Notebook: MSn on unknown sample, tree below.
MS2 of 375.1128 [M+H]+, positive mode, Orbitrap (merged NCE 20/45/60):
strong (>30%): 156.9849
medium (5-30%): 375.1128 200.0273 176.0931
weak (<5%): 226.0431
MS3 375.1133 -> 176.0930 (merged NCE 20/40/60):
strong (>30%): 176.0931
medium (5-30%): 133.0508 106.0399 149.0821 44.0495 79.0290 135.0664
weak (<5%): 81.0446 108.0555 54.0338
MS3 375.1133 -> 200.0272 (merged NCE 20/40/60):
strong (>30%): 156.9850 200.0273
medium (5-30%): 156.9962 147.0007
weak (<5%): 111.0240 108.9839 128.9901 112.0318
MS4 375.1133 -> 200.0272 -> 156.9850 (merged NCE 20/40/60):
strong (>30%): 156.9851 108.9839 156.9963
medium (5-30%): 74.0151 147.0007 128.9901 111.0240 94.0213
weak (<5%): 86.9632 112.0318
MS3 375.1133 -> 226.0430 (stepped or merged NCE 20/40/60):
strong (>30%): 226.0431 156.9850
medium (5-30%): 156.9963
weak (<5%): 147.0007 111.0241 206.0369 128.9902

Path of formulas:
C17H17ClFN6O+ -(C9H7ClFNO)-> C8H10N5+
C17H17ClFN6O+ -(C8H9N5)-> C9H8ClFNO+ -(C2H5N)-> C7H3ClFO+
C17H17ClFN6O+ -(C6H7N5)-> C11H10ClFNO+
1. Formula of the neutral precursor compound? C17H16ClFN6O
2. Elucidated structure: Cn1cnc2c(N3CCN(C(=O)c4ccc(Cl)cc4F)CC3)ncnc21
